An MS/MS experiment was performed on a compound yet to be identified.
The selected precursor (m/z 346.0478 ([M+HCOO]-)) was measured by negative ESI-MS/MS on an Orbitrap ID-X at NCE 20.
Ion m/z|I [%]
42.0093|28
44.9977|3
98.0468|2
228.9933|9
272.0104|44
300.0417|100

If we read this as [M+HCOO]-, the neutral should be 346.0478 - 44.9982 = 301.0496 Da.
Formula: C11H13Cl2N5O, -0.4 ppm, RDBE 7 (one of 28 candidates at 5 ppm).
Peak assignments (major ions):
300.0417 C11H12Cl2N5O-, loss of formic acid from the adduct (CH2O2)
272.0104 C9H8Cl2N5O-, loss of C3H6O2
Bond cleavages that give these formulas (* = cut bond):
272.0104 *Oc1c(Cl)cc(Cl)cc1CNc1nnnn1C
The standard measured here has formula C11H13Cl2N5O and structure CCOc1c(Cl)cc(Cl)cc1CNc1nnnn1C.
